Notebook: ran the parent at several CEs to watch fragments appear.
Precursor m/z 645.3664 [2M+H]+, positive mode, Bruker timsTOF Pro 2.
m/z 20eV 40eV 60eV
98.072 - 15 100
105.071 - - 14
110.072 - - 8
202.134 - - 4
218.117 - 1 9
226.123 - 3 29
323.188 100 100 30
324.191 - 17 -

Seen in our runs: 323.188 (C19H23N4O+) tops the low-energy scan, 98.072 (C4H8N3+) tops the high-energy scan.
- Label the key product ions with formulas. 323.188 C19H23N4O+, 226.123 C15H16NO+, 105.071 C8H9+, 98.072 C4H8N3+
- From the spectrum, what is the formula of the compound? C19H22N4O
- What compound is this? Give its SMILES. c1(OCc2cccc(C)c2)cccc(NCc2nnc(C)n2C)c1
- Can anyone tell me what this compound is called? N-[(4,5-dimethyl-4H-1,2,4-triazol-3-yl)methyl]-3-[(3-methylphenyl)methoxy]aniline
